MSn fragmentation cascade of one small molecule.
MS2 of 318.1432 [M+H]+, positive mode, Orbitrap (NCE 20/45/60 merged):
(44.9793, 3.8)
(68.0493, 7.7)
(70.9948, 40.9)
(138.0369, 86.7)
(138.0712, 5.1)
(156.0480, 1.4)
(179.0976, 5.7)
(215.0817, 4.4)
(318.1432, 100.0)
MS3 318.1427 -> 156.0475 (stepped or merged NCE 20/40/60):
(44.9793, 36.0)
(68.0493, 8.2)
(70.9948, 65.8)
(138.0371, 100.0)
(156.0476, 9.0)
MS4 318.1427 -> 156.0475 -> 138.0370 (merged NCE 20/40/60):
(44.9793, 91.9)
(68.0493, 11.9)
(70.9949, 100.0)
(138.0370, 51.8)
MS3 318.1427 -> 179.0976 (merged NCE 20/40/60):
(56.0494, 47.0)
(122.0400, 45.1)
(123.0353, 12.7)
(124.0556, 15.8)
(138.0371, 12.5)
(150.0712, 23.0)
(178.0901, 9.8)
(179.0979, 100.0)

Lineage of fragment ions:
C17H21FN3S+ -(C7H9NS)-> C10H12FN2+
1. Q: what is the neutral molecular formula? C17H20FN3S
2. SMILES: C1CC1c1nc(CN2CCN(c3ccccc3F)CC2)cs1
